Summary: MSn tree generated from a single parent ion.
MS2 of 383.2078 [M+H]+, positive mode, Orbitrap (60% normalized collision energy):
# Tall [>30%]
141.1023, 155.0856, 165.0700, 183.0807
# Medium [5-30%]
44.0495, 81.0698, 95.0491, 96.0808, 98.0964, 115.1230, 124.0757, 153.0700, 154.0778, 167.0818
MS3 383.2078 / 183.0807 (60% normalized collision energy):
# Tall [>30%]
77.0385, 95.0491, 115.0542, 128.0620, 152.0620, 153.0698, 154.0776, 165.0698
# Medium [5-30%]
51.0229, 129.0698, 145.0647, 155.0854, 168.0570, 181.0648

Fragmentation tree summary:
C21H27N4O3+, minus C8H16N4O2 gives C13H11O+
Empirical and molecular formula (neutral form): C21H26N4O3. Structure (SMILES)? NC(=O)NCC1CCCN(C(=O)NCc2ccccc2Oc2ccccc2)C1.
